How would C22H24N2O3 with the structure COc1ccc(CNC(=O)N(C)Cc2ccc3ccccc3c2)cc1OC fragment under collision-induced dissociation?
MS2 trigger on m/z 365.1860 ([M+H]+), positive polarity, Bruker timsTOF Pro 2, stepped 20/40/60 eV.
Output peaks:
90.047 <3> C7H6+
91.055 <4> C7H7+
106.042 <3> C7H6O+
107.050 <17> C7H7O+
115.055 <4>
135.045 <5> C8H7O2+
136.052 <3> C8H8O2+
141.071 <86> C11H9+
151.076 <100> C9H11O2+
198.092 <9> C13H12NO+
365.186 <3> C22H25N2O3+
CCS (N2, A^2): 189.5
